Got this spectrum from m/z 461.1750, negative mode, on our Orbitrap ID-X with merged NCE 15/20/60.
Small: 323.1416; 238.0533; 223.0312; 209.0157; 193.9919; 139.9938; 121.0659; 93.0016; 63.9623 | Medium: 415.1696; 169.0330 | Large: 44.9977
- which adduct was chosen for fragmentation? [M+HCOO]-
- Formulas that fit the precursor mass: C22H28N2O4S (-0.4 ppm), C17H26ClF5N4 (+0.4 ppm), C14H28Cl2F2N8 (-3.4 ppm), C19H35ClF2OS2 (-4.3 ppm); 74 CHNOPSFCl formulas within 5 ppm
- State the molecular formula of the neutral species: C22H28N2O4S
- Assign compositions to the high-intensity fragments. 415.1696 C22H27N2O4S-; 169.0330 C8H9O2S-
- double_bond_equivalents: 10
- Give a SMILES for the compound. CCS(=O)(=O)c1ccc(C(C)NC(=O)N2CCCc3cc(OC)ccc3C2)cc1
